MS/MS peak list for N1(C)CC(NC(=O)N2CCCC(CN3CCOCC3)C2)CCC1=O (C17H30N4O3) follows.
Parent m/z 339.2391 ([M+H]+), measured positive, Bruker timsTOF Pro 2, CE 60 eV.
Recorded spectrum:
Major [> 30 %] at m/z 100.077 [C5H10NO+].
Moderate [5–30 %] at m/z 98.097 [C6H12N+], 111.056 [C5H7N2O+].
Minor [≤ 5 %] at m/z 70.066 [C4H8N+], 96.082 [C6H10N+], 155.082 [C7H11N2O2+], 211.145 [C11H19N2O2+].
